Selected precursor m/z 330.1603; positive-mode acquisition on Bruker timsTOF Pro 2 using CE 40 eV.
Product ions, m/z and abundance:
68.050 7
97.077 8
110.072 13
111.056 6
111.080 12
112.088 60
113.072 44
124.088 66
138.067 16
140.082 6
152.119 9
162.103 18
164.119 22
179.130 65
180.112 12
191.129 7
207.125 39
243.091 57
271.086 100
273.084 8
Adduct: [M+H]+
Formula: C13H23N5O3S
Groups: lactam; sulfonamide; pyrazole
Smiles: CCN(C)S(=O)(=O)NC1CCCN(c2cc(C)nn2C)C1=O
